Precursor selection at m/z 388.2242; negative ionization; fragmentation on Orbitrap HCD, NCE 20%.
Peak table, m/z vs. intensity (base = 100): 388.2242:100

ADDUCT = [M-H]-
CANDIDATE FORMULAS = C21H31N3O4 (+0.1 ppm), C18H35ClF3NO2 (+1.6 ppm), C16H32ClN7O2 (+2.2 ppm); 24 CHNOPSFCl formulas within 5 ppm
FORMULA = C21H31N3O4
RDBE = 8
